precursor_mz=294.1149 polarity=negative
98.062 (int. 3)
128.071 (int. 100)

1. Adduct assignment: [M-H]-
2. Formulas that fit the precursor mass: C15H18FNO4 (+0.6 ppm), C10H22ClN5OS (-4.0 ppm), C10H21N3O5S (+6.7 ppm), C13H18ClN5O (+7.4 ppm), C13H17F4NO2 (+8.9 ppm); 27 CHNOPSFCl formulas within 10 ppm
3. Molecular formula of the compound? C15H18FNO4
4. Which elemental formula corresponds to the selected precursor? C15H17FNO4-
5. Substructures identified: carboxylic acid; amide; benzene ring; aryl fluoride
6. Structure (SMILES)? O=C(NCC(C(=O)O)c1ccc(F)cc1)C1CCCOC1
7. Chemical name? 2-(4-fluorophenyl)-3-[(oxan-3-yl)formamido]propanoic acid
8. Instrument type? Bruker timsTOF Pro 2
9. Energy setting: 20 eV
10. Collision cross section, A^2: 171.3
